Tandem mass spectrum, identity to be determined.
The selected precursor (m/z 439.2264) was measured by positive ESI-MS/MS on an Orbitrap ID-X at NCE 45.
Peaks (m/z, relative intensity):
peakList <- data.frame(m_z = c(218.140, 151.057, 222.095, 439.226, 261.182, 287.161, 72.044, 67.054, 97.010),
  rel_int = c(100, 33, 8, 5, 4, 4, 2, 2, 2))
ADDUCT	[M+H]+
FORMULA	C23H30N6OS
SMILES	O=C(NCCn1ncc2c(N3CCCCCC3)ncnc21)C1(c2cccs2)CCCC1
